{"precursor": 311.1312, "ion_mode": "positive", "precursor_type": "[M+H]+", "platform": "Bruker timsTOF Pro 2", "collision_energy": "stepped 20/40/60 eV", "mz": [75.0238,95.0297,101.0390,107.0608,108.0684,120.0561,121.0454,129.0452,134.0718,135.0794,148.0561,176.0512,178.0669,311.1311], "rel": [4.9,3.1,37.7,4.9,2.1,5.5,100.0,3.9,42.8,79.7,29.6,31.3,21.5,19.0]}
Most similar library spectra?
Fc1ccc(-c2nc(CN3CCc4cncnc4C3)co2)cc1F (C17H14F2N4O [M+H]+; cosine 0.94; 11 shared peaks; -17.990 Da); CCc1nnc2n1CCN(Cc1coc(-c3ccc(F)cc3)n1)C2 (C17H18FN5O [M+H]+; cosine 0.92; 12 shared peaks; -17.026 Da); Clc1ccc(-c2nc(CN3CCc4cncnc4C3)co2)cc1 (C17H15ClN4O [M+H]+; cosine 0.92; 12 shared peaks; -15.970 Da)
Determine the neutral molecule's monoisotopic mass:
310.1230
Formula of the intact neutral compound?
C17H15FN4O
Translate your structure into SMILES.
Fc1cccc(-c2nc(CN3CCc4cncnc4C3)co2)c1
